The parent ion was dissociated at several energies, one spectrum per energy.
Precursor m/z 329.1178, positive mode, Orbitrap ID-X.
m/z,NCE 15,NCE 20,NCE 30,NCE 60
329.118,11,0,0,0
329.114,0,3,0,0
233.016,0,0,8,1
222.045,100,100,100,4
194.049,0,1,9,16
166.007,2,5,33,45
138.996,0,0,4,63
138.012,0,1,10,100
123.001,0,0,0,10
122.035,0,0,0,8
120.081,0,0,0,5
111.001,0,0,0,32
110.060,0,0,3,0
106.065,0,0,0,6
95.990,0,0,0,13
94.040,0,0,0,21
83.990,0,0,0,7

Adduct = [M+H]+
Fragments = 222.045 C8H8N5OS+, 194.049 C7H8N5S+
Formula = C15H16N6OS
Smiles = CCn1nnc2c(SCC(=O)N(C)c3ccccc3)ncnc21
